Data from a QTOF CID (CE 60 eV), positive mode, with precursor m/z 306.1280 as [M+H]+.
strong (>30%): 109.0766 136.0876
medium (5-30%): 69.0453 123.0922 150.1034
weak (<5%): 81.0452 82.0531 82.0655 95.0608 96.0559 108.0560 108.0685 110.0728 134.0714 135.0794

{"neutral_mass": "305.1198", "precursor_ion": "C15H20N3O2S+", "formula": "C15H19N3O2S", "rdbe": "8", "smiles": "Cc1cccc(S(=O)(=O)Nc2cnc(C(C)(C)C)nc2)c1"}
